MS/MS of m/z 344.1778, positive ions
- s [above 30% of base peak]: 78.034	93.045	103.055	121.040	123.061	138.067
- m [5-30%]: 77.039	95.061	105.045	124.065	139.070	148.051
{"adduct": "[M+H]+", "neutral_mass": "343.1696", "formula": "C19H22FN3O2", "diagnostic_ions": "77.039 = phenyl", "groups": "amide, benzene ring, pyridine, aryl fluoride", "smiles": "CC(NC(=O)c1ccc(NC(=O)C(C)(C)C)nc1)c1ccc(F)cc1", "name": "6-(2,2-dimethylpropanamido)-N-[(1R)-1-(4-fluorophenyl)ethyl]pyridine-3-carboxamide", "instrument": "Bruker timsTOF Pro 2", "collision_energy": "60 eV", "ccs": "196.4"}
